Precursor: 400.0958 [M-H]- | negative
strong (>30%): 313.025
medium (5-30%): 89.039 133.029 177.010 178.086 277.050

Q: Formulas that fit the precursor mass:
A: C21H20ClNO5 (+0.2 ppm), C16H17F2N3O7 (-0.9 ppm), C12H13F6N7O2 (-1.0 ppm), C11H18ClF2N7O5 (+1.2 ppm), C25H17F2NS (-4.7 ppm); 91 CHNOPSFCl formulas within 5 ppm
Q: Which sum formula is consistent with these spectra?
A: C21H20ClNO5
Q: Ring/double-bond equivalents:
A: 12
Q: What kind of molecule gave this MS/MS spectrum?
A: Flavones
Q: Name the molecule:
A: riviciclib
Q: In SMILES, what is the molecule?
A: c1(-c2cc(=O)c3c(O)cc(O)c(C4CCN(C)C4CO)c3o2)ccccc1Cl
Q: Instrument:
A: Orbitrap ID-X
Q: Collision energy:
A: NCE 60%
